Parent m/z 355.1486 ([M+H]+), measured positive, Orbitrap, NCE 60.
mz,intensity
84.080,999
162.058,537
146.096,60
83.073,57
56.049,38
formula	C17H23FN2O3S
smiles	CS(=O)(=O)N1CCCCC1C(=O)N1CCC(F)(c2ccccc2)C1
